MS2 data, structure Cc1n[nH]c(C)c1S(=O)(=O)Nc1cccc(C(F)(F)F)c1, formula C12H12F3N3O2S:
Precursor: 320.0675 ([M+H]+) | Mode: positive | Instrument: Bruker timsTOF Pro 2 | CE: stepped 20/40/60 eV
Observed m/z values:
m/z 81.045 intensidad 5 "C4H5N2+", m/z 95.061 intensidad 27 "C5H7N2+", m/z 96.068 intensidad 72 "C5H8N2+", m/z 111.052 intensidad 6, m/z 114.028 intensidad 4, m/z 140.032 intensidad 2, m/z 141.038 intensidad 2, m/z 142.047 intensidad 3 "C7H6F2N+", m/z 159.023 intensidad 12 "C5H7N2O2S+", m/z 160.036 intensidad 3 "C7H5F3N+", m/z 161.045 intensidad 27, m/z 216.094 intensidad 4, m/z 300.062 intensidad 31 "C12H12F2N3O2S+", m/z 320.069 intensidad 100 "C12H13F3N3O2S+"
CCS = 166.2
